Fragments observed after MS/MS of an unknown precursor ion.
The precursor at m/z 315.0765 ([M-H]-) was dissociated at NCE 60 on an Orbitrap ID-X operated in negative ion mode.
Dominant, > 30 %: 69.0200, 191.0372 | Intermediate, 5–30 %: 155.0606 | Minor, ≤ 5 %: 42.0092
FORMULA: C14H13ClN6O
SMILES: c1c(-n2cccc2)ccc(Cl)c1NC(=O)CCn1cnnn1
